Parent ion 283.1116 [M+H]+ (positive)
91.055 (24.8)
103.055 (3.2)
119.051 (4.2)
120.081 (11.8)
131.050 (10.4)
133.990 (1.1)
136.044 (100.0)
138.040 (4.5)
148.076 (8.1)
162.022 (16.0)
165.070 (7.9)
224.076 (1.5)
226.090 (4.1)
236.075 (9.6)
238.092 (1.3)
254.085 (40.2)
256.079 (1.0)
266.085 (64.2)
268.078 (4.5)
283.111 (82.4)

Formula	C13H18N2O3S
Fragments	266.085 C13H16NO3S+, 254.085 C12H16NO3S+, 136.044 C4H10NO2S+
Neutral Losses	H3N (ammonia) to 266.085
Smiles	NCC(C(=O)N1CCS(=O)(=O)CC1)c1ccccc1
Instrument	Bruker timsTOF Pro 2
Collision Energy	20 eV
Ccs	165.0
